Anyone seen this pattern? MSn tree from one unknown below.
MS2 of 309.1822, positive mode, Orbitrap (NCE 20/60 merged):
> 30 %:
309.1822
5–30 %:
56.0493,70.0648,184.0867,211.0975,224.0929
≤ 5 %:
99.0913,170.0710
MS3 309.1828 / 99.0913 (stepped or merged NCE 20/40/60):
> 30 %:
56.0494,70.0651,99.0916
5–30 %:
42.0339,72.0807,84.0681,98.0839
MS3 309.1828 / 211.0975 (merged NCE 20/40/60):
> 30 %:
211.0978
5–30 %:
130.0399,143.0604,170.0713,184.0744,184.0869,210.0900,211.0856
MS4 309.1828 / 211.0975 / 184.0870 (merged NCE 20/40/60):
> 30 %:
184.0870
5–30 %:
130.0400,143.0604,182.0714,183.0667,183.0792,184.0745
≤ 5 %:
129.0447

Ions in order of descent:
C17H21N6+, minus C12H10N4 gives C5H11N2+
C17H21N6+, minus C5H10N2 gives C12H11N4+, minus CHN gives C11H10N3+
{"adduct": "[M+H]+", "formula": "C17H20N6", "smiles": "c1c(N2CCN(C)CC2)nnc2c1N1CCN2c2ccccc21", "name": "3-(4-methyl-1-piperazinyl)-5,10-dihydro-5,10-ethanopyridazino[3,4-b]quinoxaline"}
